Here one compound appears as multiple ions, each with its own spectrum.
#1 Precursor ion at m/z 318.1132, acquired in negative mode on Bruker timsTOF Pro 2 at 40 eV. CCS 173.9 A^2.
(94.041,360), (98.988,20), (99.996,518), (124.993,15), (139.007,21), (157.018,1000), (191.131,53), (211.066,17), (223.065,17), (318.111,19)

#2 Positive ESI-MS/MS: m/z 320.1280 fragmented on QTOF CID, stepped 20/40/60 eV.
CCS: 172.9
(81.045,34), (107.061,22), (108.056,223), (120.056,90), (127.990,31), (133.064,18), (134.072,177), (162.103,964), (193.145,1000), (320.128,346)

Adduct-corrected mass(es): 319.1205 from 318.1132 as [M-H]-; 319.1207 from 320.1280 as [M+H]+.
1. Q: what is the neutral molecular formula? C15H18ClN5O
2. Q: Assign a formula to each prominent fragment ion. from the [M+H]+ precursor, 193.145 C10H17N4+; 162.103 C9H12N3+; 134.072 C7H8N3+; 120.056 C6H6N3+; 108.056 C5H6N3+
3. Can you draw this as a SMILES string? CN(C(=O)c1cc(Cl)c[nH]1)C1CCCN(c2cccnn2)C1
